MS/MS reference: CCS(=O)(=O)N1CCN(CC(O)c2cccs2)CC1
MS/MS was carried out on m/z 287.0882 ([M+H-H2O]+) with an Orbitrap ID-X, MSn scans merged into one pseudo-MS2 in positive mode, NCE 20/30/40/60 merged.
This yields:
strong (>30%): 152.0527 [C8H10NS+] 194.0872 [C10H14N2S+] 287.0885 [C12H19N2O2S2+]
medium (5-30%): 70.9949 97.0104 [C5H5S+] 97.0758 [C5H9N2+] 111.0261 [C6H7S+] 118.0650 119.0728 161.1072
weak (<5%): 42.0339 [C2H4N+] 65.0385 [C5H5+] 70.0649 [C4H8N+] 85.0105 [C4H5S+] 107.0728 108.0807 120.0806 121.0758 136.0215 [C7H6NS+] 137.0293 [C7H7NS+]
